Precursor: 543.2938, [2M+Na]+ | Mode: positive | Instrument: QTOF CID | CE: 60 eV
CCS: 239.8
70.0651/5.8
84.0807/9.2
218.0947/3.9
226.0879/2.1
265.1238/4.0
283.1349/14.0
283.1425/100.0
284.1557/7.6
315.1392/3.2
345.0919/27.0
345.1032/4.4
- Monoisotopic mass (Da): 260.1525
- Chemical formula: C15H20N2O2
- Calculated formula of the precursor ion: C30H40N4NaO4+
- Assigned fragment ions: 283.1425 C15H20N2NaO2+, 84.0807 C5H10N+, 70.0651 C4H8N+
- Suggested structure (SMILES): CC(C)C(C)(CO)NC(=O)c1ccc2[nH]ccc2c1
- Title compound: N-(1-hydroxy-2,3-dimethylbutan-2-yl)-1H-indole-5-carboxamide
